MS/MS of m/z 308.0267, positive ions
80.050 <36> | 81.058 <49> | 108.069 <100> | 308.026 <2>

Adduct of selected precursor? [M+H]+. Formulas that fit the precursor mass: C9H13Cl2F2NO4 (+1.5 ppm), C13H10ClN3O2S (+3.9 ppm), C7H10Cl2F3N5O (-6.6 ppm), C10H6ClN7O3 (-8.6 ppm); 71 CHNOPSFCl formulas within 10 ppm. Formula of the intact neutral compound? C13H10ClN3O2S. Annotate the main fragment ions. 108.069 C6H8N2+; 80.050 C5H6N+. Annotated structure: Cc1cc(NS(=O)(=O)c2ccc(C#N)c(Cl)c2)ccn1. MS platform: Bruker timsTOF Pro 2. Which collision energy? 40 eV.
